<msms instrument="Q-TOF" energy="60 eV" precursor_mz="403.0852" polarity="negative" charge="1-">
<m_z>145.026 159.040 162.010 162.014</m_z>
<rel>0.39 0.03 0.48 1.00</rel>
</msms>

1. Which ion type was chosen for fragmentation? [M-H]-
2. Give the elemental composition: C19H15F3N4OS
3. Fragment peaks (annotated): 145.026 C7H4F3-
4. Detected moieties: amide, benzene ring, thiazole, pyrimidine, trifluoromethyl
5. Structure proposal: FC(F)(F)c1cccc(C2(NC(=O)c3cnc(-c4ncccn4)s3)CCC2)c1
